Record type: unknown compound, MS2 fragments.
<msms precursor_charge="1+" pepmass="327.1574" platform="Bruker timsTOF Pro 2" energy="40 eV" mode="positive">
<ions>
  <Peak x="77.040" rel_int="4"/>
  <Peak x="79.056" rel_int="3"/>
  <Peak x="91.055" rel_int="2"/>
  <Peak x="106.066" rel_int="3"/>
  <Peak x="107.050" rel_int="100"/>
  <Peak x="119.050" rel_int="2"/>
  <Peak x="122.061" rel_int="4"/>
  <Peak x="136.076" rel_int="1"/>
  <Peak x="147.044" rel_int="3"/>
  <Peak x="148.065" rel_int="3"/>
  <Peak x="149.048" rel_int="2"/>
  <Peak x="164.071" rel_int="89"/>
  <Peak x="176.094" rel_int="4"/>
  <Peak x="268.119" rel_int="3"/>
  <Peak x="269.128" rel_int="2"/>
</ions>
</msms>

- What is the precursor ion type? [M+H]+
- Elemental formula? C16H18N6O2
- Moieties: amide; benzene ring; imidazole; pyrimidine
- Structure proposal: CCn1cnc2c(NCc3cccc(OCC(N)=O)c3)ncnc21
- Identity: 2-(3-{[(9-ethyl-9H-purin-6-yl)amino]methyl}phenoxy)acetamide
